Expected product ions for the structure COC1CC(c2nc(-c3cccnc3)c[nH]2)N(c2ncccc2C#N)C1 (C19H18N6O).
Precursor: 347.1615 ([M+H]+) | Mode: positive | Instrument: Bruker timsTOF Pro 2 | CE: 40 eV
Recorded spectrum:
<pre>
103.0297 : 22 C6H3N2+
131.0609 : 75 C8H7N2+
132.0572 : 32 C7H6N3+
133.0647 : 54
144.0561 : 137 C8H6N3+
146.0721 : 133 C8H8N3+
161.0589 : 164
169.0768 : 26 C11H9N2+
170.0720 : 179 C10H8N3+
172.0879 : 66 C10H10N3+
176.0824 : 168 C9H10N3O+
184.0872 : 32 C11H10N3+
196.0873 : 999 C12H10N3+
202.0984 : 27 C11H12N3O+
</pre>
